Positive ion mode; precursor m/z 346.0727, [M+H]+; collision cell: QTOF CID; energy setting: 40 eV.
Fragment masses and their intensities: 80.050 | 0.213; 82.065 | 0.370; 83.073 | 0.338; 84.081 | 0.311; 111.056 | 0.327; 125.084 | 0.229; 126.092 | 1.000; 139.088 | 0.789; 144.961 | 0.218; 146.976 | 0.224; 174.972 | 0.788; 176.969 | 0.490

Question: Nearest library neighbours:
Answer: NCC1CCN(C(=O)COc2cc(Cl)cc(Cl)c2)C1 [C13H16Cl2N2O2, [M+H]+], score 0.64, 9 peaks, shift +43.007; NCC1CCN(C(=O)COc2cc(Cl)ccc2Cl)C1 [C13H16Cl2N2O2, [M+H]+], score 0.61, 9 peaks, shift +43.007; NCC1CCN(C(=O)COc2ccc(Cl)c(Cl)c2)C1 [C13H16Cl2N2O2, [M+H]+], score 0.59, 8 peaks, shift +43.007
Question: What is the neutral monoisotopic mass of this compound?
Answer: 345.0647
Question: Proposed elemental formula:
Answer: C14H17Cl2N3O3
Question: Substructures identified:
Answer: amide; urea; benzene ring; piperidine; aryl chloride
Question: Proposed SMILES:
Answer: c1(OCC(=O)N2CCC(NC(N)=O)CC2)ccc(Cl)c(Cl)c1
